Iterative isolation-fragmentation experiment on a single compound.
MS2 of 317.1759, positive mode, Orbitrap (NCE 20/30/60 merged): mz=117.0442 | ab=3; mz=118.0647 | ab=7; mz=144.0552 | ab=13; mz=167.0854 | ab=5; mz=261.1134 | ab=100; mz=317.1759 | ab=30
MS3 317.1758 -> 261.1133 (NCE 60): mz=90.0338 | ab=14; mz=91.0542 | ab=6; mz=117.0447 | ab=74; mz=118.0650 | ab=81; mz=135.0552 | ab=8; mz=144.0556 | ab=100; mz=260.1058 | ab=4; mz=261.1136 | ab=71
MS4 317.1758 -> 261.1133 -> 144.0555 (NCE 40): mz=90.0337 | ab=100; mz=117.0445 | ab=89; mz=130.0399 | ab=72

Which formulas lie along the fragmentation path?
C20H21N4+ -(C4H8)-> C16H13N4+
Question: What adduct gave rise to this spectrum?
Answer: [M+H]+
Question: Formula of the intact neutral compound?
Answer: C20H20N4
Question: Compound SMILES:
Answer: CCC(C)n1c(-c2ccc(C)cc2)nc2nc3ccccc3nc21
